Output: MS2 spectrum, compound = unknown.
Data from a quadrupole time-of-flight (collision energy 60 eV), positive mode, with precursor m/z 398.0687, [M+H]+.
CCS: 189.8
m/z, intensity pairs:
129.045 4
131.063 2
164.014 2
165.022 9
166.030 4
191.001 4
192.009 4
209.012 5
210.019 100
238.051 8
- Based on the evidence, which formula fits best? C15H16ClN5O4S
- 2D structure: CCOC(=O)c1c(Cl)c2ncc(S(=O)(=O)Nc3ccnn3C)cc2n1C
